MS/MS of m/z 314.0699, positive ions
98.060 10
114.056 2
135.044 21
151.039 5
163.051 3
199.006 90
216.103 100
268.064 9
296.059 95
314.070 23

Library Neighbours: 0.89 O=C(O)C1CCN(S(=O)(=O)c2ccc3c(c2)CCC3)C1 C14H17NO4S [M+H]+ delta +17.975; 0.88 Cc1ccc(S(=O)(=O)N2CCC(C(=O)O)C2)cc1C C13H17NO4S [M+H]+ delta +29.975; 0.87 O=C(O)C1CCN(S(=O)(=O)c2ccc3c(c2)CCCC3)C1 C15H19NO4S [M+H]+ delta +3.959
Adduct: [M+H]+
Formula: C13H15NO6S
Precursor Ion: C13H16NO6S+
Fragments: 296.059 C13H14NO5S+, 199.006 C8H7O4S+, 135.044 C8H7O2+
Smiles: O=C(O)C1CCN(S(=O)(=O)c2ccc3c(c2)OCCO3)C1
Instrument: Bruker timsTOF Pro 2
Collision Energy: 20 eV
Ccs: 164.4
